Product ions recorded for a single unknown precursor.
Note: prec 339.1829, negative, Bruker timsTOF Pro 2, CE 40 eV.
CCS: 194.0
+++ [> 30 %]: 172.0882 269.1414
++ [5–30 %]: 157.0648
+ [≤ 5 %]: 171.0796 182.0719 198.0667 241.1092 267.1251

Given [M-H]-, one obtains M = 339.1829 + 1.0073 = 340.1902 Da.
10 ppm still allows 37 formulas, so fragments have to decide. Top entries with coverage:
C19H24N4O2 +0.7 ppm, 100%
C9H22F2N10O2 +1.9 ppm, 100%
C15H20N10 +8.6 ppm, 100%
Both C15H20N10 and C19H24N4O2 rationalize the MS/MS pattern to the same extent, and the correct formula is C19H24N4O2 (+0.7 ppm, RDBE 10).
Fragments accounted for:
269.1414 C15H17N4O-, loss of C4H6O
172.0882 C10H10N3-, loss of C9H13NO2
157.0648 C11H9O-, loss of C8H14N4O
Each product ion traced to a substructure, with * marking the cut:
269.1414 *N1CCCC1C(=O)Nc1ccc(-c2ncc(C)[nH]2)cc1
172.0882 *Nc1ccc(-c2ncc(C)[nH]2)cc1
Taken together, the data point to C1(C(=O)Nc2ccc(-c3ncc(C)[nH]3)cc2)CCCN1C(=O)CCC (C19H24N4O2).
